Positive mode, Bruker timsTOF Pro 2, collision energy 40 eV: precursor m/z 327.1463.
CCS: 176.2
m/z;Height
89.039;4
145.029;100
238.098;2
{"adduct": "[M+H]+", "formula": "C17H18N4O3", "fragments": "145.029 C9H5O2+, 89.039 C7H5+", "smiles": "CCc1n[nH]c(C2CN(C(=O)c3coc4ccccc34)CCO2)n1"}
